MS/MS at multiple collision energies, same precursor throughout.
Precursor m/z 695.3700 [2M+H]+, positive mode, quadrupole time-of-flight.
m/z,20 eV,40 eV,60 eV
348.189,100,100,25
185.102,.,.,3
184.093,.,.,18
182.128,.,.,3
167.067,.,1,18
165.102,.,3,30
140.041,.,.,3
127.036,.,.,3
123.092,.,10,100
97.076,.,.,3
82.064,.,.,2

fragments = 184.093 C10H12F2N+; 165.102 C9H13N2O+
formula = C19H23F2N3O
smiles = Cc1n[nH]c(C)c1C(C)CC(=O)NCC1(c2c(F)cccc2F)CC1
